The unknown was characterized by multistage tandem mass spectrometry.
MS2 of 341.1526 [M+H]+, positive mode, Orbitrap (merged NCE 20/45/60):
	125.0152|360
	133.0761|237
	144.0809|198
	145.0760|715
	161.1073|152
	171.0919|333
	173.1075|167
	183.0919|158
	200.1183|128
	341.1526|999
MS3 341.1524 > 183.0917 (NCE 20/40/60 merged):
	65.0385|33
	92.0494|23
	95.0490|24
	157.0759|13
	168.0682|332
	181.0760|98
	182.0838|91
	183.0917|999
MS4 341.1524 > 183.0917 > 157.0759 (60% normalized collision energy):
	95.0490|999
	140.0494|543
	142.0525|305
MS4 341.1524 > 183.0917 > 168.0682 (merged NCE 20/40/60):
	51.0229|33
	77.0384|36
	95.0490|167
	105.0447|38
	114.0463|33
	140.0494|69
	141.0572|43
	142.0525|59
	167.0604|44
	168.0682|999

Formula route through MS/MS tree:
C19H22ClN4+ -(C7H11ClN2)-> C12H11N2+ -(C2H2)-> C10H9N2+
C19H22ClN4+ -(C7H11ClN2)-> C12H11N2+ -(CH3)-> C11H8N2+
Q: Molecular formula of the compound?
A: C19H21ClN4
Q: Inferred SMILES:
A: Clc1cccc(CN=C2Nc3ccccc3NC23CCNCC3)c1
Q: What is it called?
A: Liproxstatin-1
